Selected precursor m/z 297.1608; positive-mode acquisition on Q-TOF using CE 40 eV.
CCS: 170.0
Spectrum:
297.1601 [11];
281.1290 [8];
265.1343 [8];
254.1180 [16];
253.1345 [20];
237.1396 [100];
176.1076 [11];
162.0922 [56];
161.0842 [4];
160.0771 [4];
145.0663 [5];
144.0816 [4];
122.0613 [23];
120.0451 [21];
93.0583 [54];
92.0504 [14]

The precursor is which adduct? [M+H]+
Possible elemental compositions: C15H21FN2O3 (-0.3 ppm), C18H20N2O2 (+3.5 ppm), C14H26ClFO3 (-6.5 ppm); 23 CHNOPSFCl formulas within 10 ppm
Formula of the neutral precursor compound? C18H20N2O2
Annotate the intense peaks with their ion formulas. 254.1180 C16H16NO2+, 253.1345 C16H17N2O+, 237.1396 C16H17N2+, 162.0922 C10H12NO+, 122.0613 C7H8NO+, 120.0451 C7H6NO+, 93.0583 C6H7N+, 92.0504 C6H6N+
Anyone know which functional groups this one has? amide; methoxy; benzene ring; pyridine
Proposed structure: COc1ccc(C)c2c1N(C(=O)c1ccc(C)nc1)CCC2
